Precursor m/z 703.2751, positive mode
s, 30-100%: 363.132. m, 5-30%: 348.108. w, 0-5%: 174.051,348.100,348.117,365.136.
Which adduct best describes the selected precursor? [2M+Na]+. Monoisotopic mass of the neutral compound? 340.1423. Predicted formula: C19H20N2O4. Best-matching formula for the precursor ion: C38H40N4NaO8+. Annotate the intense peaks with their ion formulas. 363.132 C19H20N2NaO4+. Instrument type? Bruker timsTOF Pro 2. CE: 60 eV. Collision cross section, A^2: 248.7.
